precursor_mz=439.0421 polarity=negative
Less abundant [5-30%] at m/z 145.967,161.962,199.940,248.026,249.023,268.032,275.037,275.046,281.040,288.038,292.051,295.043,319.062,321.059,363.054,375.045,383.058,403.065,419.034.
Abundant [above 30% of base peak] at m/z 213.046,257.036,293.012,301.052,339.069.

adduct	[M-H]-
formula	C18H12ClF3N4O4
name	Delafloxacin
smiles	c1(=O)c(C(=O)O)cn(-c2nc(N)c(F)cc2F)c2c(Cl)c(N3CC(O)C3)c(F)cc12
instrument	Orbitrap ID-X
collision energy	merged NCE 15/20/60
